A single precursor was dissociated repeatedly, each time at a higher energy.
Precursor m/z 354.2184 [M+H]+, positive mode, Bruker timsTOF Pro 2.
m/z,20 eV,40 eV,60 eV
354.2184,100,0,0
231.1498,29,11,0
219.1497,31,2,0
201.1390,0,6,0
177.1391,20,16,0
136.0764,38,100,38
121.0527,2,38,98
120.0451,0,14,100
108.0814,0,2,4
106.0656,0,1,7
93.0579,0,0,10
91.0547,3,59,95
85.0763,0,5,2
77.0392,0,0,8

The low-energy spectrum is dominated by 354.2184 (C21H28N3O2+), the high-energy spectrum by 120.0451 (C7H6NO+).
Which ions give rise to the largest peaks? 231.1498 C14H19N2O+; 219.1497 C13H19N2O+; 177.1391 C11H17N2+; 136.0764 C8H10NO+; 121.0527 C7H7NO+; 120.0451 C7H6NO+; 93.0579 C6H7N+; 91.0547 C7H7+
Which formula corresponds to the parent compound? C21H27N3O2
What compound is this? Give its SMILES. COc1ccccc1NCCC(=O)N1CCN(Cc2ccccc2)CC1
Identified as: 1-(4-benzylpiperazin-1-yl)-3-[(2-methoxyphenyl)amino]propan-1-one
